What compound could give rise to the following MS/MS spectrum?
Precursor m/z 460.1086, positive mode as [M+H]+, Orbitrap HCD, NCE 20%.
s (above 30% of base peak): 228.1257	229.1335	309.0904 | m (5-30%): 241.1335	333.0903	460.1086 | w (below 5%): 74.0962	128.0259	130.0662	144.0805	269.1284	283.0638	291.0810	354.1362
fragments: 333.0903 C16H17N2O4S+; 229.1335 C14H17N2O+
formula: C22H22ClN3O4S
smiles: O=C(CS(=O)(=O)c1cn(CC(=O)N2CCCC2)c2ccccc12)Nc1cccc(Cl)c1
